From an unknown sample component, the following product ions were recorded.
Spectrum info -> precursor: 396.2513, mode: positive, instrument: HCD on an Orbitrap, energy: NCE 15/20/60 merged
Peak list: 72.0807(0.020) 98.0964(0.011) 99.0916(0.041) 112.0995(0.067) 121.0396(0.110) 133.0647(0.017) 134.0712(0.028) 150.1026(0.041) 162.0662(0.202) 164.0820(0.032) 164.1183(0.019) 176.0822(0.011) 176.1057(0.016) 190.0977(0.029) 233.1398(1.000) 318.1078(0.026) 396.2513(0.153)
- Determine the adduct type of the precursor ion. [M+H]+
- Which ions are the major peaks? 233.1398 C12H17N4O+, 164.0820 C8H10N3O+, 162.0662 C8H8N3O+, 150.1026 C8H12N3+, 121.0396 C6H5N2O+, 112.0995 C6H12N2+, 99.0916 C5H11N2+
- Lost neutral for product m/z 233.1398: C9H13N3
- Chemical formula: C21H29N7O
- Structural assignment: CCN1CCN(c2ncc(C(=O)N3CCN(c4ccccn4)CC3)c(C)n2)CC1
